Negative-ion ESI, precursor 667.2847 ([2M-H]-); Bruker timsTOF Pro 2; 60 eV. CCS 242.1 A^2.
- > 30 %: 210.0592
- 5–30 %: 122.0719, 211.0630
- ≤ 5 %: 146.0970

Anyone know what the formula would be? C16H22N4O2S
Formula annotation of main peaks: 210.0592 C10H12NO2S-, 122.0719 C6H8N3-
Functional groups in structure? sulfonamide, benzene ring
2D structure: Cc1nc(C(C)(C)NS(=O)(=O)c2ccc3c(c2)CCCC3)n[nH]1
